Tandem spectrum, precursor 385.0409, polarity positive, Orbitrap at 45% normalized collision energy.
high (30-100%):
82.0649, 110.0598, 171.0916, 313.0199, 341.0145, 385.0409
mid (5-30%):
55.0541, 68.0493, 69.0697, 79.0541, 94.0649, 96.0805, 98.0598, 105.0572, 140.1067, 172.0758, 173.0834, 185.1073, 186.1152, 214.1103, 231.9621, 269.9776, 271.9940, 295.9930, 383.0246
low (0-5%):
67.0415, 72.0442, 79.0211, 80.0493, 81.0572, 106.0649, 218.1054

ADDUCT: [M+H]+
FORMULA: C15H17IN2O2
SMILES: O=C1C(N2CCOCC2)=CCCN1c1ccc(I)cc1
